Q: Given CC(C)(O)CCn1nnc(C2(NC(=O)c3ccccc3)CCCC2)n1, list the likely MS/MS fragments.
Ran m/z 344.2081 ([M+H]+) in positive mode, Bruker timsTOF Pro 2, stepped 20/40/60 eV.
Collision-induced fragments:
strong (>30%): 77.039 79.055 81.070 105.034 137.083 205.145 223.156 326.198
medium (5-30%): 94.066 122.060 258.135 344.209
CCS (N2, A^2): 186.6
